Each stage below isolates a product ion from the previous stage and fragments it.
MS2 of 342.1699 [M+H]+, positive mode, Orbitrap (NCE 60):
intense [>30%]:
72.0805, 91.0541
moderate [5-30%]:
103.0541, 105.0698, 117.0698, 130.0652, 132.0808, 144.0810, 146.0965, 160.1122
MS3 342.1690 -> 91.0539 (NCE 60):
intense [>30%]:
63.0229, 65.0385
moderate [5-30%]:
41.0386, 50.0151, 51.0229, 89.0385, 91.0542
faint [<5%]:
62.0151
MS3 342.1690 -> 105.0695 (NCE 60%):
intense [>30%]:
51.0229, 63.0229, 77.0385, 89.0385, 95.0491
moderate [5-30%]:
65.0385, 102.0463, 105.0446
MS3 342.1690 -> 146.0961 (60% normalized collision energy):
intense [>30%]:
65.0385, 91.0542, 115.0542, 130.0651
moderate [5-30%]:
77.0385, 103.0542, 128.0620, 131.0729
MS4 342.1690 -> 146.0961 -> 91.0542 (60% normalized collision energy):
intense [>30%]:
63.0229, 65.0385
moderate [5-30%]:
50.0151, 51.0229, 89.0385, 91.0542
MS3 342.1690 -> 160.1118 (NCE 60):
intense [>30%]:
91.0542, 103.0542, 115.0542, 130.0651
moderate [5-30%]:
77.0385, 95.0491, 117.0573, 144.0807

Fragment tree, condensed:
C20H24NO4+ -(C13H17NO4)-> C7H7+
C20H24NO4+ -(C12H15NO4)-> C8H9+
C20H24NO4+ -(C10H12O4)-> C10H12N+ -(C3H5N)-> C7H7+
C20H24NO4+ -(C9H10O4)-> C11H14N+
Identify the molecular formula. C20H23NO4
Translate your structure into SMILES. CC1CN(CCOc2cccc(C(=O)O)c2)CC(c2ccccc2)O1
